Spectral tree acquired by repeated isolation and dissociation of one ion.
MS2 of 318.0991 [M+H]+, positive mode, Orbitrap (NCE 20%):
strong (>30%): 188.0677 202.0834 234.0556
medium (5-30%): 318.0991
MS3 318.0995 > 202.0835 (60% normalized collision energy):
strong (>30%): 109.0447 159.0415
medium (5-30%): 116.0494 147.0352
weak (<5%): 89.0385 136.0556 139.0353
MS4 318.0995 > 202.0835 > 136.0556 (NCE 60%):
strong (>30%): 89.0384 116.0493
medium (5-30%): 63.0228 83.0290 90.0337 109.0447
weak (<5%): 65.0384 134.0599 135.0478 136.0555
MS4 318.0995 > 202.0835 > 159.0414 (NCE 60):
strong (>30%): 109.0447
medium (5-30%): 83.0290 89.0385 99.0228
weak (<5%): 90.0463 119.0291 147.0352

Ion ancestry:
C12H15F3N5S+ -(C2H4N4S)-> C10H11F3N+ -(C2H4F2)-> C8H7FN+
C12H15F3N5S+ -(C2H4N4S)-> C10H11F3N+ -(C2H5N)-> C8H6F3+
FORMULA	C12H14F3N5S
SMILES	Cn1nnnc1SCCNCc1ccccc1C(F)(F)F
